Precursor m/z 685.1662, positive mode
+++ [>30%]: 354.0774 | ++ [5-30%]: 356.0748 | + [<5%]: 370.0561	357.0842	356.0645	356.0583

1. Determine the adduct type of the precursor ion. [2M+Na]+
2. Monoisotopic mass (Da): 331.0878
3. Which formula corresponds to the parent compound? C17H17NO4S
4. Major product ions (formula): 354.0774 C17H17NNaO4S+
5. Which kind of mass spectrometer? Bruker timsTOF Pro 2
6. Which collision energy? 20 eV
7. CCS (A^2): 261.0
